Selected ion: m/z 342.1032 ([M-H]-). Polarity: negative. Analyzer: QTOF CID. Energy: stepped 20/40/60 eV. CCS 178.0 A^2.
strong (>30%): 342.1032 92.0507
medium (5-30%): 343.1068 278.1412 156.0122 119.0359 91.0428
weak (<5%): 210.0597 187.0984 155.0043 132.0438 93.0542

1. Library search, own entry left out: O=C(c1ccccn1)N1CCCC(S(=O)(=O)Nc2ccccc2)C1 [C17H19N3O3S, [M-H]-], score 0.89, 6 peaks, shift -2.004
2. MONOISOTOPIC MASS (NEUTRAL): 343.1103
3. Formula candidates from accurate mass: C17H23Cl2NO2 (-0.3 ppm), C16H17N5O2S (+0.5 ppm), C11H17F4N5OS (+4.3 ppm), C21H14FN3O (-4.7 ppm), C10H17ClF3N7O (-8.9 ppm); 67 CHNOPSFCl formulas within 10 ppm
4. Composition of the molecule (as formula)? C16H17N5O2S
5. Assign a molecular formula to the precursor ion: C16H16N5O2S-
6. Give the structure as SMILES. N#Cc1nccnc1N1CCCC(S(=O)(=O)Nc2ccccc2)C1
